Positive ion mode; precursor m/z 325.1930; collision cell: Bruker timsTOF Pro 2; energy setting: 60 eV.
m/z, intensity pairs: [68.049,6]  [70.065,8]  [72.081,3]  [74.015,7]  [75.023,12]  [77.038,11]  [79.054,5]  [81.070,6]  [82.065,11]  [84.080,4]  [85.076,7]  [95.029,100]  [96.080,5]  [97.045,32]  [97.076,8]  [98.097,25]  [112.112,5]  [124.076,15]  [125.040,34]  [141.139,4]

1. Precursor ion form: [M+H]+
2. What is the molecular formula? C17H25FN2O3
3. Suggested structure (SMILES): CC(C)(O)CN1CCN(C(=O)CCOc2cccc(F)c2)CC1
4. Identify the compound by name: 3-(3-fluorophenoxy)-1-[4-(2-hydroxy-2-methylpropyl)piperazin-1-yl]propan-1-one
